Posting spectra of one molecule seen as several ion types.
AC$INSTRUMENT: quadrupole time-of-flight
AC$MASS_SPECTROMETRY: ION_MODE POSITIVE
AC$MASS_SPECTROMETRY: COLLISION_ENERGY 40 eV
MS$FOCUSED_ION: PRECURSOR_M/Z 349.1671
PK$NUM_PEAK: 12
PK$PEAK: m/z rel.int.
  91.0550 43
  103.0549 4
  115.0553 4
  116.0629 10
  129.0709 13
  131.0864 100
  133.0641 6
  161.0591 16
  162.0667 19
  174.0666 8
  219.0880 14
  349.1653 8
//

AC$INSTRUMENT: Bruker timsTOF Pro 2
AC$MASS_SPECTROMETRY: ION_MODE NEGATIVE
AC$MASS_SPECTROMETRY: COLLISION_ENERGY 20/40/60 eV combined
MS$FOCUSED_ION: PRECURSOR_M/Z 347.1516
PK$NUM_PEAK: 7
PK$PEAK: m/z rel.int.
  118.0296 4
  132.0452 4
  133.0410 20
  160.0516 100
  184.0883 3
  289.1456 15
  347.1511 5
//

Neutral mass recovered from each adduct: 348.1598 from 349.1671 as [M+H]+; 348.1589 from 347.1516 as [M-H]-.
- Formula: C20H20N4O2
- Exercise: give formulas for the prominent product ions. from the [M-H]- precursor, 289.1456 C18H17N4-; 160.0516 C8H6N3O-; 132.0452 C8H6NO-; 118.0296 C7H4NO-
- In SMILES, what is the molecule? O=C(COc1cccc(-n2cncn2)c1)NC(c1ccccc1)C1CC1
- So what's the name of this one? N-[cyclopropyl(phenyl)methyl]-2-[3-(1H-1,2,4-triazol-1-yl)phenoxy]acetamide
